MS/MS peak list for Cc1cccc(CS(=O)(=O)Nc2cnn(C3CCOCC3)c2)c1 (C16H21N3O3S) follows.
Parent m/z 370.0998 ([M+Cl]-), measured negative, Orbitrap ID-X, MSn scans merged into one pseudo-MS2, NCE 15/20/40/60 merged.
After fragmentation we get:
334.1228 90 C16H20N3O3S-
229.0526 19
228.0449 2 C8H10N3O3S-
79.9574 2 O3S-
63.9624 100 O2S-
61.9705 12 NOS-
